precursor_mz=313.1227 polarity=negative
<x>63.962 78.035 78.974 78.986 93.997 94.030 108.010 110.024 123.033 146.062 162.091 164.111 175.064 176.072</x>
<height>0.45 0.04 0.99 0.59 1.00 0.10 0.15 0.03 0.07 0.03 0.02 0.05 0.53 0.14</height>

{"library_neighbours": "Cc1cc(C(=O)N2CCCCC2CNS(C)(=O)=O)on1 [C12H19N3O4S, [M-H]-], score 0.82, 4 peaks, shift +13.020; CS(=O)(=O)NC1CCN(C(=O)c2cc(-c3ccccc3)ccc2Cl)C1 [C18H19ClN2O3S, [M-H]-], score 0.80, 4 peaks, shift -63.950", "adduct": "[M-H]-", "candidate_formulas": "C14H22N2O4S (-0.2 ppm), C12H24FO6P (+1.7 ppm), C13H25Cl2FN2O (-9.0 ppm); 48 CHNOPSFCl formulas within 10 ppm", "formula": "C14H22N2O4S", "fragments": "175.064 C10H9NO2-, 93.997 CH4NO2S-, 78.986 CH3O2S-, 78.974 HNO2S-, 63.962 O2S-", "groups": "amide; sulfonamide; furan", "smiles": "CC1(C)CN(C(=O)c2ccc(CNS(C)(=O)=O)o2)C1(C)C", "instrument": "Bruker timsTOF Pro 2", "collision_energy": "60 eV", "ccs": "178.5"}
